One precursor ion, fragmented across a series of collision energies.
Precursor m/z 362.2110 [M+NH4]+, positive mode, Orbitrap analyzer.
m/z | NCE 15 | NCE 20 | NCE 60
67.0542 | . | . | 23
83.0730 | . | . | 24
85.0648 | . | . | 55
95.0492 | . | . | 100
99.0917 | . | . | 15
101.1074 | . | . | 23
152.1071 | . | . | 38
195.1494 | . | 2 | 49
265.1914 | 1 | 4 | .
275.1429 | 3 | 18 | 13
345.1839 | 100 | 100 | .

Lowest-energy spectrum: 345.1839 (C16H29N2O4S+) on top. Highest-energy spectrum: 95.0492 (C6H7O+) on top.
{"fragments": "345.1839 C16H29N2O4S+, 275.1429 C12H23N2O3S+, 195.1494 C11H19N2O+, 152.1071 C9H14NO+, 101.1074 C5H13N2+, 99.0917 C5H11N2+, 95.0492 C6H7O+, 85.0648 C5H9O+", "formula": "C16H28N2O4S", "smiles": "CC(C)C(=O)N1CCCN(C(=O)C2(S(C)(=O)=O)CCCC2)CC1"}
